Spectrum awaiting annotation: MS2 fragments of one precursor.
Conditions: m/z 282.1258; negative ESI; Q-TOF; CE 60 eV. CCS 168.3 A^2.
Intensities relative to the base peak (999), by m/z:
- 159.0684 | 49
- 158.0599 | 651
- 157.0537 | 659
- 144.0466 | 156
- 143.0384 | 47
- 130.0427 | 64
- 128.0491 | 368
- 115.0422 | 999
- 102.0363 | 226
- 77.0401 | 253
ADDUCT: [M-H]-
FORMULA: C16H17N3O2
NAME: N-(1-cyanobutan-2-yl)-1-methyl-4-oxo-1,4-dihydroquinoline-2-carboxamide
SMILES: C(=O)(NC(CC)CC#N)c1cc(=O)c2ccccc2n1C
